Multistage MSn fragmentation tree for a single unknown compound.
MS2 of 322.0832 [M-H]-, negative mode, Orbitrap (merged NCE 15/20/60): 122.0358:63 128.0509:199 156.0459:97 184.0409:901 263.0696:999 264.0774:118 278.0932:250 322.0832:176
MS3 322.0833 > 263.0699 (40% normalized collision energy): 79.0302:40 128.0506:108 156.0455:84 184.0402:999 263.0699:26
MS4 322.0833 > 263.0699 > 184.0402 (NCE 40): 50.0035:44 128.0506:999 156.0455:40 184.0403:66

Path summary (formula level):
C17H12N3O4- -(C2H3O2)-> C15H9N3O2- -(C4H3N2)-> C11H6NO2-
{"formula": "C17H13N3O4", "smiles": "O=C(O)COc1ccc(NC(=O)c2ccnnc2)c2ccccc12"}
